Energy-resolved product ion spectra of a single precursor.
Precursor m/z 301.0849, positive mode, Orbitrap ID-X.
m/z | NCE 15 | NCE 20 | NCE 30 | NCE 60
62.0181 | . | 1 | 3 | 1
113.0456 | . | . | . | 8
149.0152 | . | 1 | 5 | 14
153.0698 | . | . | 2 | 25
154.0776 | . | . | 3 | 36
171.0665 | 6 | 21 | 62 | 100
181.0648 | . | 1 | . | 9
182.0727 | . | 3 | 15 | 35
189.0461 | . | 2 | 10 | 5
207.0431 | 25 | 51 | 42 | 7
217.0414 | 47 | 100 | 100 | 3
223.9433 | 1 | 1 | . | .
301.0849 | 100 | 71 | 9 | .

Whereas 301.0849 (C15H14ClN4O+) is the most intense fragment under gentle conditions, 171.0665 (C9H7N4+) prevails under harsh ones.
1. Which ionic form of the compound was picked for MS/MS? [M+H]+
2. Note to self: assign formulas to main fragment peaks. 217.0414 C13H10ClO+, 207.0431 C9H8ClN4+, 189.0461 C12H10Cl+, 171.0665 C9H7N4+, 154.0776 C12H10+, 153.0698 C12H9+, 149.0152 C9H6Cl+
3. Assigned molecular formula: C15H13ClN4O
4. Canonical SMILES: Clc1ccccc1C1CC(c2ccco2)n2ncnc2N1
